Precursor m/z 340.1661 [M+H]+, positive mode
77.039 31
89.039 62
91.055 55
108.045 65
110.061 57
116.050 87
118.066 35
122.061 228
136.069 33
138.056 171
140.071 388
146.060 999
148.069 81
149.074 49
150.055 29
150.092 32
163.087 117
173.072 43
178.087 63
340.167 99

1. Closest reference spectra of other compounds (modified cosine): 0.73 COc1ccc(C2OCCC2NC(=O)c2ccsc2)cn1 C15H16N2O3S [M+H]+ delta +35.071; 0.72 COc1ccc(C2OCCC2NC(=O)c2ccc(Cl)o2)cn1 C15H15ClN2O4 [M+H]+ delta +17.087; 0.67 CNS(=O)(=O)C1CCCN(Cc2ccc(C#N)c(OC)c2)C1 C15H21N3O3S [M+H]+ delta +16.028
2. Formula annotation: C19H21N3O3
3. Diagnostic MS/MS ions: 91.055 = benzyl/tropylium
4. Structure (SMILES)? COc1ccc(C2OCCC2NCc2ccc(C#N)c(OC)c2)cn1
5. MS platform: Bruker timsTOF Pro 2
6. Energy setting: 40 eV
7. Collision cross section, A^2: 172.3
